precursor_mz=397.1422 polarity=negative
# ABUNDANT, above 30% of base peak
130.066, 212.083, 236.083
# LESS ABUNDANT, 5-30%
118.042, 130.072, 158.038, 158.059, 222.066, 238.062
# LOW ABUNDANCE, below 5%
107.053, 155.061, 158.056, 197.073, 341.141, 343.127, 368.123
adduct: [M-H]-
neutral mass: 398.1491
formula: C22H18N6O2
smiles: Cc1cccc(-n2cc(C(=O)Nc3ccc(NC(=O)c4ccccc4)nc3)nn2)c1
instrument: Bruker timsTOF Pro 2
collision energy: 40 eV
ccs: 213.5
